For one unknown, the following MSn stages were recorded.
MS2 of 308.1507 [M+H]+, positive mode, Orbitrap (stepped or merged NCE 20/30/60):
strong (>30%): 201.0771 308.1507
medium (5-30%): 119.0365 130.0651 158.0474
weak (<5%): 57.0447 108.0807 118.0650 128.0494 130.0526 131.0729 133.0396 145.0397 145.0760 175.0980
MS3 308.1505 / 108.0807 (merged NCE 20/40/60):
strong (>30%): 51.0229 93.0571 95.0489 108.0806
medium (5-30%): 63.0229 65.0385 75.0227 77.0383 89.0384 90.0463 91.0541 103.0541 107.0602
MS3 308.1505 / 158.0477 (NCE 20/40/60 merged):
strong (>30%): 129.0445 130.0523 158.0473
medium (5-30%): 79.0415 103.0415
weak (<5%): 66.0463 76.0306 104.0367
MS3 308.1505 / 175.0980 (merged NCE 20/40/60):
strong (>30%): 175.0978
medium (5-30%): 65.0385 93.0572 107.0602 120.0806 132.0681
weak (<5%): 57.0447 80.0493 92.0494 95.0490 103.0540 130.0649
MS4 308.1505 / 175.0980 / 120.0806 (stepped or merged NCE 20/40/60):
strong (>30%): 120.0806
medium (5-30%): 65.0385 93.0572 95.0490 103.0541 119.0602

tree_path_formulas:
C17H18N5O+, minus C10H8N4O gives C7H10N+
C17H18N5O+, minus C8H7NO gives C9H11N4+, minus CHN3 gives C8H10N+
Which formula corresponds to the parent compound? C17H17N5O
Any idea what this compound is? DDX3-IN-1
Structural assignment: Cc1cn(-c2ccc(NC(=O)Nc3ccccc3C)cc2)nn1
